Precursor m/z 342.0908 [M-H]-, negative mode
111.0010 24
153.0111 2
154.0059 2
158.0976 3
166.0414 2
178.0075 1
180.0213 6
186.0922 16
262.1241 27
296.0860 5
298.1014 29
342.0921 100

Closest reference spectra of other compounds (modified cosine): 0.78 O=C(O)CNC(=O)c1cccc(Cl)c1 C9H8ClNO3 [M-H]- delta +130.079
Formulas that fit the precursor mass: C12H24Cl2N3O2P (-0.7 ppm), C19H18ClNO3 (+1.6 ppm), C14H18ClF4NO2 (+5.4 ppm), C12H12F3N7O2 (-6.9 ppm), C12H14F5N3O3 (+7.4 ppm); 79 CHNOPSFCl formulas within 10 ppm
Provide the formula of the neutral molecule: C19H18ClNO3
What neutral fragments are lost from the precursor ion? CO2 (carbon dioxide) to 298.1014
Q: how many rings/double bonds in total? 11
Q: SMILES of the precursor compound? O=C(O)c1ccccc1C1CCN(C(=O)c2ccc(Cl)cc2)CC1
MS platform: Bruker timsTOF Pro 2
Collision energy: 20/40/60 eV combined
CCS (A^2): 186.9
